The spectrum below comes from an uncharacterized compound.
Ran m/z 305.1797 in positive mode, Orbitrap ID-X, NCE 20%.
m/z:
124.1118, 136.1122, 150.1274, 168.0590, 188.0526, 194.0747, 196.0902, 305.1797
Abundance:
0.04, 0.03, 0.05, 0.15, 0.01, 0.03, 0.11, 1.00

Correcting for [M+H]+, the parent compound comes out at 305.1797 - 1.0073 = 304.1724 Da.
7 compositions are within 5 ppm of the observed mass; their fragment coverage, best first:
C16H24N4S +0.8 ppm, 100%
C15H26ClFN2O +2.2 ppm, 97%
C14H26FN2O2P +2.7 ppm, 97%
Most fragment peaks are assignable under C16H24N4S, so it is kept (+0.8 ppm, RDBE 7).
Peak-by-peak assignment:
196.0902 C9H14N3S+, loss of C7H11N
194.0747 C9H12N3S+, loss of C7H13N
168.0590 C7H10N3S+, loss of C9H15N
150.1274 C10H16N+, loss of C6H9N3S
124.1118 C8H14N+, loss of C8H11N3S
Fragmentation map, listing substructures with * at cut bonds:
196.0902 *C1CN(c2cc(C)nc(SC)n2)C1
194.0747 *C1CN(c2cc(C)nc(SC)n2)C1
150.1274 *CC(C*)N1CC2CCCC2C1
124.1118 *C(*)N1CC2CCCC2C1
Spectrum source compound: CSc1nc(C)cc(N2CC(N3CC4CCCC4C3)C2)n1, C16H24N4S.
